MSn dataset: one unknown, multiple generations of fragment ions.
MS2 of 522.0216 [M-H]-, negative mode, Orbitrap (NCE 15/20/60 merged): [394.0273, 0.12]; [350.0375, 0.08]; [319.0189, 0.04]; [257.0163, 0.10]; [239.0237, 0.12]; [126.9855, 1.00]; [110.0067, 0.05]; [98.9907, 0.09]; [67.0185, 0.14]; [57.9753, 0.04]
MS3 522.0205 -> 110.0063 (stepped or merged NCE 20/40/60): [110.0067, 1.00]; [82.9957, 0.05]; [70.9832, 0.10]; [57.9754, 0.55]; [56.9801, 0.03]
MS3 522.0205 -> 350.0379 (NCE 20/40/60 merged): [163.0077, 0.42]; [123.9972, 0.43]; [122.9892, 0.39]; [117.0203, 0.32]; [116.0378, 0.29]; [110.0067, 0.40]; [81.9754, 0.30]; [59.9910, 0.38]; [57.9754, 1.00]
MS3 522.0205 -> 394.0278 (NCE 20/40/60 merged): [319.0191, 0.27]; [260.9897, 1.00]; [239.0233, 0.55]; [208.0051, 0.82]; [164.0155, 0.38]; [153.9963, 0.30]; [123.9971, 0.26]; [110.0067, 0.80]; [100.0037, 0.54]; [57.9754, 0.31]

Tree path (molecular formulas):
C19H16N5O7S3- -(C14H12N4O7S2)-> C5H4NS-
C19H16N5O7S3- -(C5H4O2S)-> C14H12N5O5S2-
Q: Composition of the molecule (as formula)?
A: C19H17N5O7S3
Q: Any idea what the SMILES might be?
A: CON=C(C(=O)NC1C(=O)N2C(C(=O)O)=C(CSC(=O)c3ccco3)CSC12)c1csc(N)n1
Q: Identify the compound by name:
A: Ceftiofur
